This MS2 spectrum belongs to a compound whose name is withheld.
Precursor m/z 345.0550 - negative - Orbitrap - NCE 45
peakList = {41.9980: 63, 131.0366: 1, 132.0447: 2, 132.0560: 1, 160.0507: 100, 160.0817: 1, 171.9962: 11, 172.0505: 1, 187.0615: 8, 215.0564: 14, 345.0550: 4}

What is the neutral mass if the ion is [M-H]-? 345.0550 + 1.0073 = 346.0623 Da.
Taking C16H12ClFN4O2 from the 66 candidates at 5 ppm (-2.9 ppm error, RDBE 12).
What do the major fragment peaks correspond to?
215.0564 C10H7N4O2-, loss of C6H4ClF
187.0615 C9H7N4O-, loss of C7H4ClFO
160.0507 C8H6N3O-, loss of C8H5ClFNO
41.9980 CNO-, loss of C15H11ClFN3O; cyanate
Note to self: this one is O=C(c1cc(F)ccc1Cl)N1CCc2nc3cc[nH]n3c(=O)c2C1, C16H12ClFN4O2.
